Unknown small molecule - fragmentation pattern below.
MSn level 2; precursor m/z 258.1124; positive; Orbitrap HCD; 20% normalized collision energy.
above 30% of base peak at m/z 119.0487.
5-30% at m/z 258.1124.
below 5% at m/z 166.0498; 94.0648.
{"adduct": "[M+H]+", "neutral_mass": "257.1052", "precursor_ion": "C15H16NO3+", "fragments": "119.0487 C8H7O+", "formula": "C15H15NO3", "rdbe": "9", "class": "Organooxygen compounds / Carbonyl compounds", "groups": "carboxylic acid; ketone; benzene ring", "name": "tolmetin", "smiles": "Cc1ccc(C(=O)c2ccc(CC(=O)O)n2C)cc1"}
